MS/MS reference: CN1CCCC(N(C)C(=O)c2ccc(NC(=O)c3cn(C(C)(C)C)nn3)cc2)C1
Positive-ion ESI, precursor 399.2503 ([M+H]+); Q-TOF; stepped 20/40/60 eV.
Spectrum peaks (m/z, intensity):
Mass | 98.0971 | 102.0345 | 104.0499 | 130.0310 | 131.0611 | 132.0465 | 146.0250 | 159.0560 | 160.0417 | 187.0513 | 215.0573 | 215.1190 | 243.1138 | 271.1201 | 399.2524
rel. int. | 23 | 4 | 5 | 10 | 9 | 7 | 3 | 12 | 9 | 7 | 4 | 5 | 19 | 39 | 100
ion | C6H12N+ | C7H4N+ | C7H6N+ | C8H4NO+ | C8H7N2+ | C8H6NO+ | C8H4NO2+ | C9H7N2O+ | C9H6NO2+ | C10H7N2O2+ | C10H7N4O2+ | C13H15N2O+ | C14H15N2O2+ | C14H15N4O2+ | C21H31N6O2+
CCS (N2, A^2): 203.0
